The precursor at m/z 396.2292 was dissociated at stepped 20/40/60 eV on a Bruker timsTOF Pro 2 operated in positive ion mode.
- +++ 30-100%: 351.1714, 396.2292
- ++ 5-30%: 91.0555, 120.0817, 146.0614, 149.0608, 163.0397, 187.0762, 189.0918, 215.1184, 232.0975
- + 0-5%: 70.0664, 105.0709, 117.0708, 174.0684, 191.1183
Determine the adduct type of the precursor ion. [M+H]+. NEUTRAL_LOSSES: C2H7N (dimethylamine or ethylamine) to 351.1714. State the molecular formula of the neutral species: C23H29N3O3. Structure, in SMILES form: CN(C)Cc1ccc(CNC(=O)N2CCCC2c2cccc3c2OCCO3)cc1.
